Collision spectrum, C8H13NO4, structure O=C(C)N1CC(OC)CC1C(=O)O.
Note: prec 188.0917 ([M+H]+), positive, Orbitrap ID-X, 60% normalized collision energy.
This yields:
DOMINANT (over 30%): 68.0491 | INTERMEDIATE (5 to 30%): 43.0177,100.0753 | MINOR (up to 5%): 41.0384,95.0488
